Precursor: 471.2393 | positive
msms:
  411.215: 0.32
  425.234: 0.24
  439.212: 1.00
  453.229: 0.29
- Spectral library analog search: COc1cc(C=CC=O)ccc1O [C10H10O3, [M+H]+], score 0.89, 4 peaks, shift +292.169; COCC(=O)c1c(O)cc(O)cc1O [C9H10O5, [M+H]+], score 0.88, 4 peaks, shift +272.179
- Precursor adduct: [M+H]+
- what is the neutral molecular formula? C27H34O7
- Fragment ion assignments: 453.229 C27H33O6+; 439.212 C26H31O6+; 425.234 C26H33O5+
- Which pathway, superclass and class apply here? Terpenoids > Triterpenoids
- Substructures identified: ester, lactone, ketone, methoxy, furan
- Propose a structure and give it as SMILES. C=C1C2CCC3(C)C(c4ccoc4)OC(=O)CC13OC1CC(=O)C(C)(C)C(CC(=O)OC)C12C
- Which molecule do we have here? Methyl angolensate
- Instrument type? Orbitrap ID-X
- Energy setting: NCE 20%
